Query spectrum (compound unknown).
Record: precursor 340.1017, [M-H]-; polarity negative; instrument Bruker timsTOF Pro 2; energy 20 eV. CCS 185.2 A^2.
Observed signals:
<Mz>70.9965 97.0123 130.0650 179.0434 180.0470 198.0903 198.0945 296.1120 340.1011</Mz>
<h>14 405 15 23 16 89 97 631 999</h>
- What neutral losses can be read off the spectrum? CO2 (carbon dioxide) to 296.1120
- State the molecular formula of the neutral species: C19H19NO3S
- Give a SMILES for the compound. Cc1ccsc1C1CC1C(=O)N1Cc2ccccc2CC1C(=O)O
